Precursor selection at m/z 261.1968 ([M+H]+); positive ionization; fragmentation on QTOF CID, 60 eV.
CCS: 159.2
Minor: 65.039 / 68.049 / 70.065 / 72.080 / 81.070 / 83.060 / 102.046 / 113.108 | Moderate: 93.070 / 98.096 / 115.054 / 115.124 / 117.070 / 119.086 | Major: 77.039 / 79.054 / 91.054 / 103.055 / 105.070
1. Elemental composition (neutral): C16H24N2O
2. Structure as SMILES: Cc1cccc(CCC(=O)N2CC(C)NC(C)C2)c1
3. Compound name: 1-(3,5-dimethylpiperazin-1-yl)-3-(3-methylphenyl)propan-1-one
